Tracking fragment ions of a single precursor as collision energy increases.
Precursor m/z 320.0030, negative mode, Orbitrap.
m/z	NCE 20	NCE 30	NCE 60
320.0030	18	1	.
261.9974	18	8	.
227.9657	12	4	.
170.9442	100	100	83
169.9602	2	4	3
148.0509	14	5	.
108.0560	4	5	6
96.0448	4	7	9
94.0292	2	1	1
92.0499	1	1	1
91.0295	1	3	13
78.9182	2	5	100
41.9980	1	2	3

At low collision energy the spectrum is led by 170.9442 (C6H4BrO-); at high energy, 78.9182 (Br-) takes over.
What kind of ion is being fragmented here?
[M-H]-
Product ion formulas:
227.9657 C8H7BrNO2-, 170.9442 C6H4BrO-, 148.0509 C7H6N3O-, 78.9182 Br-
So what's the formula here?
C13H12BrN3O2
Structural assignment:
O=C(COc1ccc(Br)cc1)NN=Cc1ccc[nH]1
